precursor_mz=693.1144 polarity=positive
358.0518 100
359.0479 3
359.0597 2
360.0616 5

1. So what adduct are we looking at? [2M+Na]+
2. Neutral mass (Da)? 335.0628
3. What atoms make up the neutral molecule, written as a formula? C16H14FNO4S
4. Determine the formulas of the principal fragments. 358.0518 C16H14FNNaO4S+
5. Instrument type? Bruker timsTOF Pro 2
6. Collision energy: stepped 20/40/60 eV
7. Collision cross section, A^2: 249.6
